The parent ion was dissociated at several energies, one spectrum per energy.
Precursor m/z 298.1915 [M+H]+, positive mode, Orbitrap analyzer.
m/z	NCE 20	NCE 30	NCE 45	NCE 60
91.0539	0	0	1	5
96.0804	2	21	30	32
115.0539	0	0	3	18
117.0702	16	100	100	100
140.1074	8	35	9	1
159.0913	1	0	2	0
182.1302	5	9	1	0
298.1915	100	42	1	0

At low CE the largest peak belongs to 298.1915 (C18H24N3O+); by high CE, 117.0702 (C9H9+) is largest.
formula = C18H23N3O
smiles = c1ccc2c(c1)CCC2c1noc(CCC2CCCNC2)n1
